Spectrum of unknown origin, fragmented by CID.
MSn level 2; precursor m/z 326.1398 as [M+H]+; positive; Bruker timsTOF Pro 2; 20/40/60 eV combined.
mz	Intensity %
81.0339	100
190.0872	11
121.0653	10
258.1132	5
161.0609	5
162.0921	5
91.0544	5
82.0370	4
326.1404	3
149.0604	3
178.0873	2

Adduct [M+H]+ -> M = 326.1398 - 1.0073 = 325.1325 Da
A 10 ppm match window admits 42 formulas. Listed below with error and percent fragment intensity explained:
C16H20FNO5 -0.1 ppm, 94%
C19H19NO4 +3.4 ppm, 97%
C14H20ClN5O2 +6.1 ppm, 97%
C13H20N5O3P +6.6 ppm, 97%
C12H16FN7O3 +8.2 ppm, 97%
Result: C19H19NO4 (+3.4 ppm, RDBE 11). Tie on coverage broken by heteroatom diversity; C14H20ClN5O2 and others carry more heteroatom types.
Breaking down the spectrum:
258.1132 C15H16NO3+, loss of C4H4O
190.0872 C11H12NO2+, loss of C8H8O2
161.0609 C10H9O2+, loss of C9H11NO2
121.0653 C8H9O+, loss of C11H11NO3
81.0339 C5H5O+, loss of C14H15NO3
Fragment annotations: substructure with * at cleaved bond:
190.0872 *CN(C*)C(=O)COc1ccc(C)cc1
121.0653 *COc1ccc(C)cc1
Note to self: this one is Cc1ccc(OCC(=O)N(Cc2ccco2)Cc2ccco2)cc1, C19H19NO4.
